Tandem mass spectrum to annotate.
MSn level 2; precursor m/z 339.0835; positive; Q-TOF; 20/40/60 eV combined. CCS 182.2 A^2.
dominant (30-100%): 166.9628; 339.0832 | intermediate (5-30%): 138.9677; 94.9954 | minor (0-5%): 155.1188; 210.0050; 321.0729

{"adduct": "[M+H]+", "neutral_mass": "338.0759", "precursor_ion": "C15H19N2O3S2+", "formula": "C15H18N2O3S2", "rdbe": "8", "groups": "carboxylic acid; amide; tertiary amine; piperazine; thiophene", "smiles": "O=C(O)CCCN1CCN(C(=O)c2cc3sccc3s2)CC1", "name": "4-(4-{thieno[3,2-b]thiophene-2-carbonyl}piperazin-1-yl)butanoic acid"}
